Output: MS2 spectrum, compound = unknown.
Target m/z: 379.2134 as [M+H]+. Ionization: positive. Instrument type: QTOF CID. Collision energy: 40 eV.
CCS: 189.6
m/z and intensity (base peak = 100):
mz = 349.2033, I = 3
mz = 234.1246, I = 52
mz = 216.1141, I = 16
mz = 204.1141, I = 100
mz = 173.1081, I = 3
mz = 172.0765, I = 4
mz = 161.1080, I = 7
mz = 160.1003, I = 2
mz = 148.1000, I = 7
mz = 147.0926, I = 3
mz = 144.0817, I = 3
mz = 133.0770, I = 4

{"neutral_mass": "378.2056", "fragments": "234.1246 C12H16N3O2+; 216.1141 C12H14N3O+; 204.1141 C11H14N3O+", "formula": "C22H26N4O2", "rdbe": "12", "smiles": "Cn1cnc2c1CCN(C(=O)Cc1cc3ccccc3n1C)C21CCOCC1"}
